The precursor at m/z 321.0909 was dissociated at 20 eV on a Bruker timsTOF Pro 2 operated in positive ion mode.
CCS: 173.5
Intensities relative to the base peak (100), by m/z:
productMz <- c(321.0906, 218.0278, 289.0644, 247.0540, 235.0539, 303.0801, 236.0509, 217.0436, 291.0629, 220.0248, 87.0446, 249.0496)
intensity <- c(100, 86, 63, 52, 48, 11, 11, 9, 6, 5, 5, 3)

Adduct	[M+H]+
Formula	C15H16N2O4S
Name	methyl 3-{[2-(2-methoxyphenyl)-1,3-thiazol-4-yl]formamido}propanoate
Smiles	COC(=O)CCNC(=O)c1csc(-c2ccccc2OC)n1
